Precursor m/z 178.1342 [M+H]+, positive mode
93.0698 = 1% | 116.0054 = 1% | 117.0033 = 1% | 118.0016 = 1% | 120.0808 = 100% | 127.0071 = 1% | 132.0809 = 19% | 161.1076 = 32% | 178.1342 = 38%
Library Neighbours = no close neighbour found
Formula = C10H15N3
Fragments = 161.1076 C10H13N2+, 132.0809 C9H10N+, 120.0808 C8H10N+
Neutral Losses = H3N (ammonia) to 161.1076
Class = Benzene and substituted derivatives / Phenylmethylamines
Smiles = CC(N)=NCc1cccc(CN)c1
Instrument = Orbitrap ID-X
Collision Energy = NCE 20
